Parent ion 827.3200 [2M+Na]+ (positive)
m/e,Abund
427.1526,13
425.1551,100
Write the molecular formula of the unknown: C18H30N2O4S2. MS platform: Bruker timsTOF Pro 2. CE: 60 eV. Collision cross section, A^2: 284.6.
